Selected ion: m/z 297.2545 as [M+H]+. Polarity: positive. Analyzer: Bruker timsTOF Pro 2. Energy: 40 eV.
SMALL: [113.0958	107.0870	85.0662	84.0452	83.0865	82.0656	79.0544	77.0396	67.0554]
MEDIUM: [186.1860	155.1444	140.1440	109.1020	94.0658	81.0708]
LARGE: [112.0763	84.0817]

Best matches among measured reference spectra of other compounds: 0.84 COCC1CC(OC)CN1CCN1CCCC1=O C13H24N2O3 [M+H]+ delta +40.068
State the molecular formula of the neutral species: C17H32N2O2
Which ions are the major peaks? 186.1860 C11H24NO+, 155.1444 C10H19O+, 140.1440 C9H18N+, 112.0763 C6H10NO+, 109.1020 C8H13+, 94.0658 C6H8N+, 84.0817 C5H10N+, 81.0708 C6H9+
Are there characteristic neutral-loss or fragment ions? 84.0817 = tetrahydropyridinium (piperidine type)
Give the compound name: N-(3-ethoxy-2,2-diethylcyclobutyl)-N-methylpiperidine-4-carboxamide
Proposed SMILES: CCOC1CC(N(C)C(=O)C2CCNCC2)C1(CC)CC
